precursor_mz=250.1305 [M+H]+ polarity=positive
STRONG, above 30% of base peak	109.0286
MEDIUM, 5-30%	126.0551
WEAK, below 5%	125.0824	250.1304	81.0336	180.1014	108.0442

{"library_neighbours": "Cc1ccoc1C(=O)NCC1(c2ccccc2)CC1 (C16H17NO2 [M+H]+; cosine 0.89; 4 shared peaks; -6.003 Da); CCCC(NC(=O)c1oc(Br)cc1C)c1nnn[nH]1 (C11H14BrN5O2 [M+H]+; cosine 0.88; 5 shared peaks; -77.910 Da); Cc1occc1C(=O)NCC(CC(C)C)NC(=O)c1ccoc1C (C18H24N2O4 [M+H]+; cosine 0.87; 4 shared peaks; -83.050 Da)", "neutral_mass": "249.1226", "candidate_formulas": "C11H15N5O2 (+2.6 ppm), C11H23NOS2 (+4.5 ppm), C10H20ClN3O2 (-4.7 ppm); 8 CHNOPSFCl formulas within 10 ppm", "formula": "C11H15N5O2", "groups": "amide, furan", "smiles": "CCCC(NC(=O)c1occc1C)c1nnn[nH]1", "name": "3-methyl-N-[1-(1H-1,2,3,4-tetrazol-5-yl)butyl]furan-2-carboxamide", "instrument": "Bruker timsTOF Pro 2", "collision_energy": "stepped 20/40/60 eV", "ccs": "155.7"}
